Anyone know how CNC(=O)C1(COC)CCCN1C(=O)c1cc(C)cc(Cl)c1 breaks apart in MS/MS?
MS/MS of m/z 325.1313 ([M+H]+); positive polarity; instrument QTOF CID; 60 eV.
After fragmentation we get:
1) (89.0389,223) <C7H5+>
2) (90.0477,25) <C7H6+>
3) (99.0004,86)
4) (114.0911,29) <C6H12NO+>
5) (125.0157,1000) <C7H6Cl+>
6) (153.0111,369) <C8H6ClO+>
CCS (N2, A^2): 176.4
